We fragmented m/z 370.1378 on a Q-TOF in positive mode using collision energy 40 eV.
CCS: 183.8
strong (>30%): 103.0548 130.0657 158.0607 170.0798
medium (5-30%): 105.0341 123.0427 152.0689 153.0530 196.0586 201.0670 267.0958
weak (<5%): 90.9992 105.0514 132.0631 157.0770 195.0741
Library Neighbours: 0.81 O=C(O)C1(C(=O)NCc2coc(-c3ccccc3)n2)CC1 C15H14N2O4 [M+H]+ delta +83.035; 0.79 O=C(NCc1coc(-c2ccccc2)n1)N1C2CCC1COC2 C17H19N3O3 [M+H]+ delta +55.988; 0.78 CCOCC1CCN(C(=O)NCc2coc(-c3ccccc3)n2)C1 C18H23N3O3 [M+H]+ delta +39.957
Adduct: [M+H]+
Neutral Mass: 369.1300
Formula: C17H18F3N3O3
Groups: alcohol; urea; benzene ring; pyrrolidine; trifluoromethyl
Smiles: O=C(NCc1coc(-c2ccccc2)n1)N1CC(CO)C(C(F)(F)F)C1
